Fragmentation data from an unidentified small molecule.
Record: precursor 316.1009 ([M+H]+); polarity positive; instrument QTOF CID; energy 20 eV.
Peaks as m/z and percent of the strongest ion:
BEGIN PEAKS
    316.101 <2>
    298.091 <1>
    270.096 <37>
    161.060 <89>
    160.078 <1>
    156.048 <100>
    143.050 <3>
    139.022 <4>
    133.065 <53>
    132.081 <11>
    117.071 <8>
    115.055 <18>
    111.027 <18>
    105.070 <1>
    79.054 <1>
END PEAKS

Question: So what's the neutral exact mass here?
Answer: 315.0929
Question: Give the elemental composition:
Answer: C17H17NO3S
Question: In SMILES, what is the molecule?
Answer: CC(C(=O)NC1CC(C(=O)O)c2ccccc21)c1cccs1
Question: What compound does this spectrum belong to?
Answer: 3-[2-(thiophen-2-yl)propanamido]-2,3-dihydro-1H-indene-1-carboxylic acid
